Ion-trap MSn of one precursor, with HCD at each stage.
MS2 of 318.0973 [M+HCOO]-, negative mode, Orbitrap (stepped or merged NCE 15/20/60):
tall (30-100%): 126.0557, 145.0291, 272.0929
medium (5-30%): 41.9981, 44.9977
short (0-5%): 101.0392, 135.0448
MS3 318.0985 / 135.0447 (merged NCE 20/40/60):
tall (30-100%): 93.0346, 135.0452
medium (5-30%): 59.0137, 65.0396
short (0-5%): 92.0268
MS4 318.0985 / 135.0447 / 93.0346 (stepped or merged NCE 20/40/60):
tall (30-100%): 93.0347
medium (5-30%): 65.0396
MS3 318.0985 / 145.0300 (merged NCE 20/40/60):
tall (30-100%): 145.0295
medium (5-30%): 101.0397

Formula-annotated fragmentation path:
C16H16NO6-, minus C7H11NO4 gives C9H5O2-
Which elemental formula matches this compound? C15H15NO4. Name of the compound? N-[(1-hydroxycyclobutyl)methyl]-4-oxo-4H-chromene-2-carboxamide. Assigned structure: c1cccc2oc(C(=O)NCC3(O)CCC3)cc(=O)c12.
